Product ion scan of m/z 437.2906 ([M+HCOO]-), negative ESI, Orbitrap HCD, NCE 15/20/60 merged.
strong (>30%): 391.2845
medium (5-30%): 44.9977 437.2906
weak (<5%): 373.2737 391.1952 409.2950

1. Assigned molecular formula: C24H40O4
2. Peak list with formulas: 391.2845 C24H39O4-, 44.9977 CHO2-
3. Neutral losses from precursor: CH2O2 (formic acid from the adduct) to 391.2845
4. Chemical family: Bile acids, alcohols and derivatives
5. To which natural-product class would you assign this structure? Terpenoids; Steroids; Cholane steroids
6. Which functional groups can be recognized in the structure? carboxylic acid, alcohol, steroid-type tetracycle
7. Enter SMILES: CC(CCC(=O)O)C1CCC2C3C(O)CC4CC(O)CCC4(C)C3CCC12C
